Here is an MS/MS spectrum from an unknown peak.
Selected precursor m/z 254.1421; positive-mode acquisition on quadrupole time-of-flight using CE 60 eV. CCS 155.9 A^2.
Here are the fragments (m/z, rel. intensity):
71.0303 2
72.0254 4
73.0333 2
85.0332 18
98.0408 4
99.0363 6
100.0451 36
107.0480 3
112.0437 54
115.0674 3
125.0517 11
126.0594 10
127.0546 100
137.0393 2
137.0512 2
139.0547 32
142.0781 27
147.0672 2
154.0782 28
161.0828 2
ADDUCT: [M+H]+
FORMULA: C11H16FN5O
GROUPS: urea, pyrimidine, aryl fluoride
SMILES: CCc1ncnc(N2CC(NC(=O)NC)C2)c1F
NAME: 1-[1-(6-ethyl-5-fluoropyrimidin-4-yl)azetidin-3-yl]-3-methylurea
